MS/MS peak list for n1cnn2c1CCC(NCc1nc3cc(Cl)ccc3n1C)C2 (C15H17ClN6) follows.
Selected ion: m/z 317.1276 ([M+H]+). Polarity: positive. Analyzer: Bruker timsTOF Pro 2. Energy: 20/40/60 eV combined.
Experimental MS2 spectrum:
99.000(4)
111.000(3)
117.057(5)
122.072(7)
126.011(5)
132.068(2)
137.003(5)
143.060(4)
144.068(8)
151.098(4)
163.006(2)
164.012(3)
167.038(15)
179.038(100)
317.128(40)
CCS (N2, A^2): 169.3
